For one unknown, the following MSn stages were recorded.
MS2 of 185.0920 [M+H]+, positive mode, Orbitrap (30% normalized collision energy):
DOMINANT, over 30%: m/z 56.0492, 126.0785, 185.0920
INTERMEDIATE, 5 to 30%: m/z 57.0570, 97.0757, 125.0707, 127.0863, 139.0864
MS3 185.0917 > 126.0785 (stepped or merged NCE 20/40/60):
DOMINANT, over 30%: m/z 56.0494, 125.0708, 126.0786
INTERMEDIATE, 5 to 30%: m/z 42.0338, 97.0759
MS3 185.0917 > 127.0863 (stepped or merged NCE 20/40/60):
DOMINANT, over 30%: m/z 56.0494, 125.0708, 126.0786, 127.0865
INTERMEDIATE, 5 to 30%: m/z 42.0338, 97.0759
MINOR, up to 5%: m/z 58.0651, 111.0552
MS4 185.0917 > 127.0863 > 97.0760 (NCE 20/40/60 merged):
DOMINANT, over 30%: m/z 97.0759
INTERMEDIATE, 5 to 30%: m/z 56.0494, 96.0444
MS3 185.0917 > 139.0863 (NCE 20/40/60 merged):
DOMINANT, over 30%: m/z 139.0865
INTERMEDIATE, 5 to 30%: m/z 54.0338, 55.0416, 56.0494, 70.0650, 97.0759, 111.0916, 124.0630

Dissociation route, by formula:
C8H13N2O3+ -(C2H3O2)-> C6H10N2O+
C8H13N2O3+ -(C2H2O2)-> C6H11N2O+ -(CH2O)-> C5H9N2+
C8H13N2O3+ -(CH2O2)-> C7H11N2O+
Formula: C8H12N2O3
Smiles: Cc1nn(C)c(C)c1OCC(=O)O
